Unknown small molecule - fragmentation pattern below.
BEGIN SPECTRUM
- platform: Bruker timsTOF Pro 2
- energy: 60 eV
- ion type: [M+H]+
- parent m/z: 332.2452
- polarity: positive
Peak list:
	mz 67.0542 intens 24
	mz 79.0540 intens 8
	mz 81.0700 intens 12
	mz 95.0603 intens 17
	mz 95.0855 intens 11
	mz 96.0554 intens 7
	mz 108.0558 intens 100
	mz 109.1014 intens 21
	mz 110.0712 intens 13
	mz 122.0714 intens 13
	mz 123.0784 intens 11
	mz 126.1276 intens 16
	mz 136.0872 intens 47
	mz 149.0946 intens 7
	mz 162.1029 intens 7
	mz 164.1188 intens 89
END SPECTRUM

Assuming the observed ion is [M+H]+, M is 332.2452 - 1.0073 = 331.2379 Da.
Formula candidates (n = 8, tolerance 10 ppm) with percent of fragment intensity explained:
C15H30FN5O2 -1.3 ppm, 35%
C18H29N5O +2.2 ppm, 100%
C16H34N3O2P -2.8 ppm, 35%
Formula C18H29N5O matches the most product ion signal (+2.2 ppm, 7 rings plus double bonds).
Major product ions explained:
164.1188 C9H14N3+, loss of C9H16N2O
136.0872 C7H10N3+, loss of C11H20N2O
126.1276 C8H16N+, loss of C10H14N4O
122.0714 C6H8N3+, loss of C12H22N2O
110.0712 C5H8N3+, loss of C13H22N2O
109.1014 C8H13+, loss of C10H17N5O
108.0558 C5H6N3+, loss of C13H24N2O
95.0603 C5H7N2+, loss of C13H23N3O
67.0542 C5H7+, loss of C13H23N5O
So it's C1CCC2CN(C(=O)NC3CCCN(c4cnn(C)c4)C3)CC2C1, which fits C18H29N5O.
